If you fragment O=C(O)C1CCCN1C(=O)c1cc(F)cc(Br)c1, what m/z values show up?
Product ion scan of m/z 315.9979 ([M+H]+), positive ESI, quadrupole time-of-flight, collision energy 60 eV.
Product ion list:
faint, ≤ 5 %: 201.944 [C7H4BrFO+]	74.017	93.015 [C6H2F+]. moderate, 5–30 %: 200.935 [C7H3BrFO+]. intense, > 30 %: 172.940 [C6H3BrF+]	94.022 [C6H3F+].
